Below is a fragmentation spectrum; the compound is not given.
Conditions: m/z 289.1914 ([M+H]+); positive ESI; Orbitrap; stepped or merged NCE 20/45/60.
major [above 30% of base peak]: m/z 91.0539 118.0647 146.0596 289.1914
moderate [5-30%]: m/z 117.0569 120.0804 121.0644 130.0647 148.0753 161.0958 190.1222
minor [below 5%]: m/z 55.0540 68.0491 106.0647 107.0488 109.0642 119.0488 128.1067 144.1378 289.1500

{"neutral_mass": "288.1838", "precursor_ion": "C17H25N2O2+", "fragments": "146.0596 C9H8NO+; 121.0644 C8H9O+; 118.0647 C8H8N+; 117.0569 C8H7N+; 91.0539 C7H7+", "formula": "C17H24N2O2", "rdbe": "7", "groups": "amide; alcohol; pyridine; pyrrolidine", "name": "[1-(2-cyclopropylpyridine-3-carbonyl)-3-propylpyrrolidin-3-yl]methanol", "smiles": "C1(c2ncccc2C(=O)N2CCC(CO)(CCC)C2)CC1"}
